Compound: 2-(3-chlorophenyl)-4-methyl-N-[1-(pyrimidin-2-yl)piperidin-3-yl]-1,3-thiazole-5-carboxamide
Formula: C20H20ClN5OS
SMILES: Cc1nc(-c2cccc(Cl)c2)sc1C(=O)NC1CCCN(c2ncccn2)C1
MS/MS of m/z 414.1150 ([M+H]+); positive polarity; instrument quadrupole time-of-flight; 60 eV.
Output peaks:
# tall, above 30% of base peak
207.9990,134.0720,70.9955,108.0561,162.1035
# medium, 5-30%
235.9941,166.9725
Ion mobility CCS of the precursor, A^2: 202.2
